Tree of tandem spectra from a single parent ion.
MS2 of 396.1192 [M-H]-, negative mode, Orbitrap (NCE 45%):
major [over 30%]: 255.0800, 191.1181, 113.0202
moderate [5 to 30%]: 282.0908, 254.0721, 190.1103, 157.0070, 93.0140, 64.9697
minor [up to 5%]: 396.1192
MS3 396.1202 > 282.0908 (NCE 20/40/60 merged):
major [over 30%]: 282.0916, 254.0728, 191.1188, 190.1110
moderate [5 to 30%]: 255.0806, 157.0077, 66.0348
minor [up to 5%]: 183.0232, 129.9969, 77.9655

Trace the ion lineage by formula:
C18H20F2N3O3S- -(C6H4F2)-> C12H16N3O3S-
Question: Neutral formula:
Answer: C18H21F2N3O3S
Question: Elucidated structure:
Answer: CC(C)CN1CCn2cc(S(=O)(=O)NCc3ccc(F)cc3F)cc2C1=O
